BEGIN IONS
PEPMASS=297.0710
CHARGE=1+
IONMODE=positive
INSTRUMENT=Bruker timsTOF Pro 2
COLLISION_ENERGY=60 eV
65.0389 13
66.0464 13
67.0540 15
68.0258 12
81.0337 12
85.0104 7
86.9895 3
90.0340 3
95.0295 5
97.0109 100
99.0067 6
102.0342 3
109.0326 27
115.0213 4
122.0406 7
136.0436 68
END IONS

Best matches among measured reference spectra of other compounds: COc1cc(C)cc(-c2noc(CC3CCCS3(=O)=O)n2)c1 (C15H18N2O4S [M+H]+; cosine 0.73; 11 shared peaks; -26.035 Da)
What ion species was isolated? [M+H]+
Possible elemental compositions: C15H17ClO2S (-0.2 ppm), C14H17O3PS (+0.4 ppm), C13H13FN2O3S (+2.1 ppm); 58 CHNOPSFCl formulas within 10 ppm
Top-ranked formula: C13H13FN2O3S
Which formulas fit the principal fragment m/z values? 109.0326 C3H9O2S+; 95.0295 C6H4F+; 85.0104 C4H5S+; 67.0540 C5H7+; 66.0464 C5H6+
Annotation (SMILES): O=S1(=O)CCCC1Cc1nc(-c2ccccc2F)no1
Which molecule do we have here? 2-{[3-(2-fluorophenyl)-1,2,4-oxadiazol-5-yl]methyl}-1lambda6-thiolane-1,1-dione
